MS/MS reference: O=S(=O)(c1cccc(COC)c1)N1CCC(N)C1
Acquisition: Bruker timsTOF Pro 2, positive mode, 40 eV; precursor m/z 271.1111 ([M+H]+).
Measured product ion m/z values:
strong (>30%): 89.039
medium (5-30%): 83.062 91.055 121.066
weak (<5%): 77.039 85.076 139.022
CCS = 166.5
